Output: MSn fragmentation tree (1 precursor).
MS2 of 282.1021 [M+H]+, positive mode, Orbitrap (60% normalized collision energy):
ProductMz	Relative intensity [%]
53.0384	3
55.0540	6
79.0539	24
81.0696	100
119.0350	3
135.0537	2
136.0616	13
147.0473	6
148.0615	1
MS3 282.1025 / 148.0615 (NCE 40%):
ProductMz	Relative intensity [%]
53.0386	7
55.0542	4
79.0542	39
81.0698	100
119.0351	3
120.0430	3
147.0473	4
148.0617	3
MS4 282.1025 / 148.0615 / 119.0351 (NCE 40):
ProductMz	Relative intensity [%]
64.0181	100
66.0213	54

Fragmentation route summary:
C11H16N5O2S+, minus C5H10O2S gives C6H6N5+, minus CH3N gives C5H3N4+
{"formula": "C11H15N5O2S", "smiles": "O=S1(=O)CCC(CNc2ncnc3[nH]ncc23)CC1"}
